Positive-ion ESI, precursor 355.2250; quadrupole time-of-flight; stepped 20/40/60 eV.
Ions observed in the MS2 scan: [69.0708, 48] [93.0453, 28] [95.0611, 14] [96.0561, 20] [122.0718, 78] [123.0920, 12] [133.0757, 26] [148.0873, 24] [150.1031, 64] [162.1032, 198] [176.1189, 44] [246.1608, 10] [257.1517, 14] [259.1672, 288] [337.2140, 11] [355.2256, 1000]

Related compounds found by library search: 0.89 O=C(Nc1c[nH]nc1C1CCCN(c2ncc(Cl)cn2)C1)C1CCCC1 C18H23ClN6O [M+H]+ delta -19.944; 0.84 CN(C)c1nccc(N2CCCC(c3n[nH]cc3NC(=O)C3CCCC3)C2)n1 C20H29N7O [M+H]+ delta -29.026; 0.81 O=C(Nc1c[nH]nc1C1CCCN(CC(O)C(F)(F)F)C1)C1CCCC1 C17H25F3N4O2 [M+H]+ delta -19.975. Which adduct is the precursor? [M+H]+. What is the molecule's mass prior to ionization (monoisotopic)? 354.2168. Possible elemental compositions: C19H26N6O (+2.6 ppm), C18H31ClN4O (-2.6 ppm), C13H28F2N6O3 (-3.9 ppm), C17H36FO2PS (+5.5 ppm); 33 CHNOPSFCl formulas within 10 ppm. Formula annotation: C19H26N6O. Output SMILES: Cc1cncc(N2CCCC(c3n[nH]cc3NC(=O)C3CCCC3)C2)n1.
